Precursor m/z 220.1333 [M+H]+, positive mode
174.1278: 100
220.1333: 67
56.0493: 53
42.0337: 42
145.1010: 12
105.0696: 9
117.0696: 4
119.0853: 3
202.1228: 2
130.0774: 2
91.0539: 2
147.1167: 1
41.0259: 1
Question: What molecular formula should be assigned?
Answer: C13H17NO2
Question: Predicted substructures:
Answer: carboxylic acid; secondary amine; benzene ring; piperidine
Question: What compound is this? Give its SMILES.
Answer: Cc1ccc(C2(C(=O)O)CCNCC2)cc1
Question: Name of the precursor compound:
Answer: 4-(4-methylphenyl)piperidine-4-carboxylic acid
Question: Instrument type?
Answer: Orbitrap ID-X
Question: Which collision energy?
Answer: stepped or merged NCE 20/30/60
